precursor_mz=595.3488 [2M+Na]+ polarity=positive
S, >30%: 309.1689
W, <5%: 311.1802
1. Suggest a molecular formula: C16H22N4O
2. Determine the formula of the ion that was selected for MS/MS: C32H44N8NaO2+
3. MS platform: Bruker timsTOF Pro 2
4. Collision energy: 40 eV
5. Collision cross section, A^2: 244.8
